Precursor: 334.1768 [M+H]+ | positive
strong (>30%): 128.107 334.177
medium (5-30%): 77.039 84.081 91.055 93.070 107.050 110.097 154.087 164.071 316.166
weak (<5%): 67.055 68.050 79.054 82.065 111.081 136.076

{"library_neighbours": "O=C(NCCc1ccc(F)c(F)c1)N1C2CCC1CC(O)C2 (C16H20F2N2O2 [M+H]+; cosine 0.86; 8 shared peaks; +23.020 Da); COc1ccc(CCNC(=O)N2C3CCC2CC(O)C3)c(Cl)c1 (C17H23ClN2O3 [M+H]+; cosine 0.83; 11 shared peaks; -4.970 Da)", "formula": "C17H23N3O4", "fragments": "154.087 C8H12NO2+; 128.107 C7H14NO+; 93.070 C7H9+", "groups": "amide; alcohol; urea; benzene ring; piperidine; pyrrolidine", "smiles": "NC(=O)COc1cccc(CNC(=O)N2C3CCC2CC(O)C3)c1", "instrument": "Bruker timsTOF Pro 2", "collision_energy": "20/40/60 eV combined", "ccs": "173.7"}
